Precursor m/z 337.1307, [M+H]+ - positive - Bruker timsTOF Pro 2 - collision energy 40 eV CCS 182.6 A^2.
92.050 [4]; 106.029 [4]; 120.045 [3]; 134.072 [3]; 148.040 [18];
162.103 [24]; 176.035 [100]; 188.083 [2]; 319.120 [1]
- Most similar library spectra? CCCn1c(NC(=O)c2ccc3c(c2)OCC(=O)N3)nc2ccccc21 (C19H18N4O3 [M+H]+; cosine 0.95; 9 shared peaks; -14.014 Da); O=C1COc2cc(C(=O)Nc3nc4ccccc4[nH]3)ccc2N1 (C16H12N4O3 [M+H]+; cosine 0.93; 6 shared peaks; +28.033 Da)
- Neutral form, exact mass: 336.1222
- What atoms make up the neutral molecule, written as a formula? C18H16N4O3
- What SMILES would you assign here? CCn1c(NC(=O)c2ccc3c(c2)OCC(=O)N3)nc2ccccc21
